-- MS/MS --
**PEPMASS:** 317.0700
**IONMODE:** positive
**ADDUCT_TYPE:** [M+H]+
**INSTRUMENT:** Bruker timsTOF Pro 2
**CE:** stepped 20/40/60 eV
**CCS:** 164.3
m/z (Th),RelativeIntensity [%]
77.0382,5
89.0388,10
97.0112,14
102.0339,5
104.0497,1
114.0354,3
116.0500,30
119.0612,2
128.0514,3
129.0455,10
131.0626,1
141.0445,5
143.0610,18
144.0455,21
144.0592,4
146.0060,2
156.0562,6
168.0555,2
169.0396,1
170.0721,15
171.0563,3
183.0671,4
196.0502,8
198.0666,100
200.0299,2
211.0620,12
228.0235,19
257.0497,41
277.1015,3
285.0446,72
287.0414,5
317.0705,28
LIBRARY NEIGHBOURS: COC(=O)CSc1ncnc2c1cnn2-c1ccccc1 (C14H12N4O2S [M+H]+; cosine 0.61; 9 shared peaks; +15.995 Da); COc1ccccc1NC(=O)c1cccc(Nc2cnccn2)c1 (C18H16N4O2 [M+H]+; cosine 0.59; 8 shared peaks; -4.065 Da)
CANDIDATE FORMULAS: C14H12N4O3S (-0.9 ppm), C14H9F5N2O (-2.5 ppm), C14H10ClFN6 (-3.9 ppm), C11H11ClF2N6O (-7.5 ppm); 74 CHNOPSFCl formulas within 10 ppm
FORMULA: C14H12N4O3S
PRECURSOR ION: C14H13N4O3S+
NEUTRAL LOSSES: CH4O (methanol) to 285.0446
SMILES: COC(=O)CSc1nc2c(cnn2-c2ccccc2)c(=O)[nH]1
